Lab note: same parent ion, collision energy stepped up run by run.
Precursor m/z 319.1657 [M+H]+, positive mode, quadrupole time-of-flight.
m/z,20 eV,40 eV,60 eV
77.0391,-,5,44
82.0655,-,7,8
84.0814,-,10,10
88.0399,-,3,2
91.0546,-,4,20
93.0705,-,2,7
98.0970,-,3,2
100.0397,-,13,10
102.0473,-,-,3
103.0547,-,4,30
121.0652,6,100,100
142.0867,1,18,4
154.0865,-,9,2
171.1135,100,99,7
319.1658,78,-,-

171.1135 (C8H15N2O2+) is most intense at low collision energy but is overtaken by 121.0652 (C8H9O+) at high collision energy.
1. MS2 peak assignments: 171.1135 C8H15N2O2+; 142.0867 C7H12NO2+; 121.0652 C8H9O+; 103.0547 C8H7+; 100.0397 C4H6NO2+; 91.0546 C7H7+; 84.0814 C5H10N+; 77.0391 C6H5+
2. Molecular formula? C17H22N2O4
3. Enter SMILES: c1cc(CC(=O)N2CCC(CN3CCOC3=O)C2)cc(O)c1C
4. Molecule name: 3-({1-[2-(3-hydroxy-4-methylphenyl)acetyl]pyrrolidin-3-yl}methyl)-1,3-oxazolidin-2-one
